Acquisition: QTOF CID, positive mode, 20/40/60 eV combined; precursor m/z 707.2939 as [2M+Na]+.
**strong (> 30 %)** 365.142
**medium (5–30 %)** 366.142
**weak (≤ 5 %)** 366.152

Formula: C18H22N4OS
Precursor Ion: C36H44N8NaO2S2+
